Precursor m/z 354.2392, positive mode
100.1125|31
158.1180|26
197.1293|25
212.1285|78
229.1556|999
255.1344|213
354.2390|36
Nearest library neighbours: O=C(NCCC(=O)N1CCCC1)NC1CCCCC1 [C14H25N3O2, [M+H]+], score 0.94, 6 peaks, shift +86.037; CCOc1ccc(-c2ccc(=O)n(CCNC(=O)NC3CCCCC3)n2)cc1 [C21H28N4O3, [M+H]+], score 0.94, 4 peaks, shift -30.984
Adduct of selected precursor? [M+H]+
Determine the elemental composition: C18H31N3O4
Identify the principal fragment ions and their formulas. 255.1344 C12H19N2O4+; 229.1556 C11H21N2O3+; 212.1285 C11H18NO3+; 100.1125 C6H14N+
What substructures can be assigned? ester, amide, urea, piperidine
SMILES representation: CCOC(=O)C1CCN(C(=O)CCNC(=O)NC2CCCCC2)CC1
Which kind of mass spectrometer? Bruker timsTOF Pro 2
Which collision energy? 20 eV
CCS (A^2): 197.1
